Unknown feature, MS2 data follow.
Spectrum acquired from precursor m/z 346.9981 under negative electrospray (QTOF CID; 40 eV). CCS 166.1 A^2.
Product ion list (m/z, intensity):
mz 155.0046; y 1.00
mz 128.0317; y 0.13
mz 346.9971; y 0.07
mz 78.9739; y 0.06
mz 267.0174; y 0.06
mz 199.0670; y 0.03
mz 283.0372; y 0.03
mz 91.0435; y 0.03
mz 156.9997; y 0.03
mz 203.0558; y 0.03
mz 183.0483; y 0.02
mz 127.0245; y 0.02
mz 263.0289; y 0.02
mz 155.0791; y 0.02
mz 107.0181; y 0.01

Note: [M-H]- assumed; M = 346.9981 + 1.0073 = 348.0054 Da.
formula_candidates=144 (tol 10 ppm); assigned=C12H10F2N2O4S2; error=+1.1 ppm; rdbe=8
Product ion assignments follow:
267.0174 C12H7F2NO2S-, loss of H2NO2S
128.0317 C6H4F2N-, loss of C6H5NO4S2
78.9739 HNO2S-, loss of C12H8F2NO2S
These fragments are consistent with N1-(2,4-difluorophenyl)benzene-1,3-disulfonamide, C12H10F2N2O4S2 (NS(=O)(=O)c1cccc(S(=O)(=O)Nc2ccc(F)cc2F)c1).
